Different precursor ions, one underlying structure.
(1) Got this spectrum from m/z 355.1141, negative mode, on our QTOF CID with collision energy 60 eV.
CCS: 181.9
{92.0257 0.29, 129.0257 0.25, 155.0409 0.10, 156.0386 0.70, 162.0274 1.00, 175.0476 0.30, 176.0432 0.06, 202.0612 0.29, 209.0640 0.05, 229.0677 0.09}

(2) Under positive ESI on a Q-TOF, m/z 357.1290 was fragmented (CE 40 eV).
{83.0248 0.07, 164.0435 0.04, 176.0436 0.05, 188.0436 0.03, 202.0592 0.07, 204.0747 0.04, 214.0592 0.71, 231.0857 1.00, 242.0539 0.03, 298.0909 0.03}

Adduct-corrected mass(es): 356.1214 from 355.1141 as [M-H]-; 356.1217 from 357.1290 as [M+H]+.
- Which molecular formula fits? C14H15F3N6O2
- Main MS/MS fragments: from the [M+H]+ precursor, 231.0857 C9H10F3N4+, 214.0592 C9H7F3N3+, 204.0747 C8H9F3N3+, 202.0592 C8H7F3N3+, 176.0436 C6H5F3N3+
- Putative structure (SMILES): CC(=O)NC1(c2nc(C)no2)CCN(c2nccc(C(F)(F)F)n2)C1
